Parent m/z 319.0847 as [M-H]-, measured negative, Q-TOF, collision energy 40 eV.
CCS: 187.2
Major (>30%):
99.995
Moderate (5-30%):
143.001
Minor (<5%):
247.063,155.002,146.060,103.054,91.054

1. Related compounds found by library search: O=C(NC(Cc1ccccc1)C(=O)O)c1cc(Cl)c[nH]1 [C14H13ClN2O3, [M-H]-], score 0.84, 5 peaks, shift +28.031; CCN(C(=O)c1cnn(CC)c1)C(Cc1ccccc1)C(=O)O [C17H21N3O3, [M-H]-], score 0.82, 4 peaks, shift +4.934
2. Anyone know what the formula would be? C16H17ClN2O3
3. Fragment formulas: 247.063 C13H12ClN2O-; 143.001 C5H4ClN2O-; 99.995 C4H3ClN-
4. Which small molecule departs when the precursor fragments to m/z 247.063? C3H4O2
5. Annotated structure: CCn1cc(Cl)cc1C(=O)NC(Cc1ccccc1)C(=O)O
